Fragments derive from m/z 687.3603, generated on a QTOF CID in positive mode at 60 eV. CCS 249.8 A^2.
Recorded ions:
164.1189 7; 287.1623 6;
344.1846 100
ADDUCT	[2M+H]+
FORMULA	C16H21N7O2
FRAGMENTS	287.1623 C14H19N6O+; 164.1189 C9H14N3+
GROUPS	nitrile; pyrimidine
SMILES	CC(C)c1nnc2n1CC(Nc1c(C#N)c(=O)n(C)c(=O)n1C)CC2
